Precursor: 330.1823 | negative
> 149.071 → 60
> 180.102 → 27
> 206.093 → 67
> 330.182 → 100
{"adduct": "[M-H]-", "formula": "C18H25N3O3", "precursor_ion": "C18H24N3O3-", "fragments": "206.093 C10H12N3O2-; 180.102 C10H14NO2-; 149.071 C8H9N2O-", "groups": "amide; benzene ring", "smiles": "CNC(=O)c1ccc(NC(=O)CNC(=O)CCC2CCCC2)cc1", "instrument": "Orbitrap ID-X", "collision_energy": "NCE 20"}
